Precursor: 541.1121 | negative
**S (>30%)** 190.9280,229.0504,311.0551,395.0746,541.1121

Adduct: [M-H]-
Candidate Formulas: C33H20FN2O3P (-0.3 ppm), C17H27ClN6O10S (-0.8 ppm), C18H28ClF4N2O8P (-2.6 ppm), C30H22O10 (-3.5 ppm); 353 CHNOPSFCl formulas within 5 ppm
Formula: C30H22O10
Fragments: 395.0746 C21H15O8-; 311.0551 C17H11O6-; 229.0504 C13H9O4-
Class: Phenylpropanoids and polyketides > Flavonoids > Biflavonoids and polyflavonoids
Np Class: Shikimates and Phenylpropanoids; Flavonoids
Smiles: O=C1CC(c2ccc(O)cc2)Oc2cc(O)c(-c3c(O)cc(O)c4c3OC(c3ccc(O)cc3)CC4=O)c(O)c21
Name: Rhusflavone
Main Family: Anacardiaceae
Instrument: Orbitrap ID-X
Collision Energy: 20% (normalized)
